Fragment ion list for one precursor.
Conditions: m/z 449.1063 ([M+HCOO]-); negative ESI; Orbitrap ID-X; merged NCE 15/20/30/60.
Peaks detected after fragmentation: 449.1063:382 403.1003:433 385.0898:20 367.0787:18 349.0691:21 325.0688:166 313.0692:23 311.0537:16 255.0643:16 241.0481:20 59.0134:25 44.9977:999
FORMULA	C21H21FO5S
GROUPS	alcohol, benzene ring, thiophene, aryl fluoride
SMILES	OCC1OC(c2ccc(F)c(Cc3cc4ccccc4s3)c2)C(O)C(O)C1O
NAME	Ipragliflozin
